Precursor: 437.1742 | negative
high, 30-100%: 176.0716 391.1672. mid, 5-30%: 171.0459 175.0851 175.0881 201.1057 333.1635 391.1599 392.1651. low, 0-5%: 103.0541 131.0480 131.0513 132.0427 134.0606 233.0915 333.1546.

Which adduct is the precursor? [M+HCOO]-
Formula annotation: C23H24N2O4
Precursor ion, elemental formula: C24H25N2O6-
Which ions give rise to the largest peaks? 391.1672 C23H23N2O4-; 333.1635 C21H21N2O2-; 201.1057 C12H13N2O-; 176.0716 C10H10NO2-; 175.0881 C10H11N2O-; 171.0459 C11H7O2-; 131.0513 C9H7O-
List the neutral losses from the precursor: CH2O2 (formic acid from the adduct) to 391.1672
Write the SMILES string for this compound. Cc1c(C(C)NC(=O)COc2cccc(N3CCCC3=O)c2)oc2ccccc12
Identified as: N-[(1S)-1-(3-methyl-1-benzofuran-2-yl)ethyl]-2-[3-(2-oxopyrrolidin-1-yl)phenoxy]acetamide
MS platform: Bruker timsTOF Pro 2
Which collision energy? 20/40/60 eV combined
Collision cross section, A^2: 199.6
